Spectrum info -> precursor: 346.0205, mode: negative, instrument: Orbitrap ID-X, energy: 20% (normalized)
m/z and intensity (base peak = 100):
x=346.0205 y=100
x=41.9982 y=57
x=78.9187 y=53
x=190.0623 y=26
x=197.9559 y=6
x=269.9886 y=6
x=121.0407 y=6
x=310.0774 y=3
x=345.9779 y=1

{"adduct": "[M-H]-", "formula": "C15H14BrN3O2", "groups": "amide; benzene ring; pyridine; aryl bromide", "smiles": "c1ccc(Br)c(C(=O)NCCNC(=O)c2ccncc2)c1"}
